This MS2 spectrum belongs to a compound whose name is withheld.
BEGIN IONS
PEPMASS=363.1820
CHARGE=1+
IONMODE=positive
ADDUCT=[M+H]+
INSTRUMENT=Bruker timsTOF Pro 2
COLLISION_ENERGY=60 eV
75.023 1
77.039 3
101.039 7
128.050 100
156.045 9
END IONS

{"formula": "C21H22N4O2", "smiles": "CC(C)c1nnc(C23CCC2CCN3C(=O)c2cncc3ccccc23)o1"}
